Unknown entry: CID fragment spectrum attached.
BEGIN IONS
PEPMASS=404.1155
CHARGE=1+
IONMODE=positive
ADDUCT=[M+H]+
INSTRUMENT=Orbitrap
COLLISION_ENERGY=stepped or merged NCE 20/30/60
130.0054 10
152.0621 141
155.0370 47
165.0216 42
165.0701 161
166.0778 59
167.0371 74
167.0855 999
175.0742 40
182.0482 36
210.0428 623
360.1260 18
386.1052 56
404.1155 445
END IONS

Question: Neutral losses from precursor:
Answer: H2O (water) to 386.1052
Question: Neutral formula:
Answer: C23H18ClN3O2
Question: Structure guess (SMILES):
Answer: Cc1nc2ccc(Cl)cn2c(=O)c1NC(=O)C(c1ccccc1)c1ccccc1
